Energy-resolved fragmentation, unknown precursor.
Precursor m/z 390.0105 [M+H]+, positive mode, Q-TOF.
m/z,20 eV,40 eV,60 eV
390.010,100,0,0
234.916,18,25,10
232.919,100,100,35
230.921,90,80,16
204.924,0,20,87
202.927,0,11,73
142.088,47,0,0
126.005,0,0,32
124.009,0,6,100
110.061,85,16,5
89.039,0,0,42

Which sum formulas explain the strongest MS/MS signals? 230.921 C8H5BrClO+, 202.927 C7H5BrCl+, 142.088 C7H12NO2+, 124.009 C7H5Cl+, 110.061 C6H8NO+, 89.039 C7H5+
Molecular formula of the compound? C15H17BrClNO4
Q: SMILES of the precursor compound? C1CN(C(=O)c2cc(C)c(Br)c(Cl)c2)CC1(COC)C(=O)O
